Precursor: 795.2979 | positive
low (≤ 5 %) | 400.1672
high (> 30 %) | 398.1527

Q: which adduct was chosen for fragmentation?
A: [2M+H]+
Q: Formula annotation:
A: C21H20FN3O4
Q: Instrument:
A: Bruker timsTOF Pro 2
Q: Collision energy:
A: 20 eV
Q: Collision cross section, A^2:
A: 255.4
